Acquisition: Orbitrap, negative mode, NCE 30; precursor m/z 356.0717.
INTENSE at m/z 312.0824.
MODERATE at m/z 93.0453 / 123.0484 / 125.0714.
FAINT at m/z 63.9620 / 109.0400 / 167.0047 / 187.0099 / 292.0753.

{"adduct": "[M-H]-", "formula": "C14H16FN3O5S", "fragments": "312.0824 C13H15FN3O3S-, 125.0714 C6H9N2O-, 93.0453 C5H5N2-", "neutral_losses": "CO2 (carbon dioxide) to 312.0824", "smiles": "COCCn1cc(S(=O)(=O)Nc2c(F)ccc(C)c2C(=O)O)cn1"}
